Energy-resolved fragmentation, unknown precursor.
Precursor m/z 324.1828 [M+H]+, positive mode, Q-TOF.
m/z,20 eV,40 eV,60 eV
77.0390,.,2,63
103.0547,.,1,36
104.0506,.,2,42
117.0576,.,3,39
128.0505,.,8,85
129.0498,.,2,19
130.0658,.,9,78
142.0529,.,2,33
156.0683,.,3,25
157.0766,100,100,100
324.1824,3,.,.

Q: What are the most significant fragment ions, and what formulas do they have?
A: 157.0766 C10H9N2+; 156.0683 C10H8N2+; 142.0529 C9H6N2+; 128.0505 C9H6N+; 77.0390 C6H5+
Q: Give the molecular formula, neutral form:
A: C18H21N5O
Q: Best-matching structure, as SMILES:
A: c1ccc(-n2cc(Cn3nccc3NC3CCCOC3)cn2)cc1
